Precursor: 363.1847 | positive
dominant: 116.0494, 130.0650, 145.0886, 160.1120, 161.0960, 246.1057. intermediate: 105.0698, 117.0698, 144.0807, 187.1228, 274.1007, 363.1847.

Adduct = [M+H]+
Neutral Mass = 362.1776
Formula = C18H26N4O2S
Precursor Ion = C18H27N4O2S+
Fragments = 274.1007 C14H16N3OS+, 246.1057 C13H16N3S+, 117.0698 C9H9+
Rdbe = 8
Smiles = COCCCn1c(SCC(N)=O)nnc1-c1ccc(C(C)(C)C)cc1
Name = 2-[[5-(4-tert-butylphenyl)-4-(3-methoxypropyl)-1,2,4-triazol-3-yl]sulfanyl]acetamide
Instrument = Orbitrap ID-X, MSn scans merged into one pseudo-MS2
Collision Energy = merged NCE 20/40/45/60
